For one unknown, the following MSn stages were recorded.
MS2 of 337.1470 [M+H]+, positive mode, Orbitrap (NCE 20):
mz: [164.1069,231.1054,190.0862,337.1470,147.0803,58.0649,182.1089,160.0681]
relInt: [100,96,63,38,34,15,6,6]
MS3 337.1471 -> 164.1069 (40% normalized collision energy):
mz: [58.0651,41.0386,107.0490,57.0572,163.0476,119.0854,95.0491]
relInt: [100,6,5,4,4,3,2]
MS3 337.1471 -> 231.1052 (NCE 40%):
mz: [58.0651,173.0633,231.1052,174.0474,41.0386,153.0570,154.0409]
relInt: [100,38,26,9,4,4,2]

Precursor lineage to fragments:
C16H19F2N4O2+ -(C6H5F2N3O)-> C10H14NO+
C16H19F2N4O2+ -(C7H6O)-> C9H13F2N4O+
{"formula": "C16H18F2N4O2", "smiles": "CC1COc2ccccc2CN1C(=O)Nc1ccn(CC(F)F)n1", "name": "N-[1-(2,2-difluoroethyl)-1H-pyrazol-3-yl]-3-methyl-2,3,4,5-tetrahydro-1,4-benzoxazepine-4-carboxamide"}
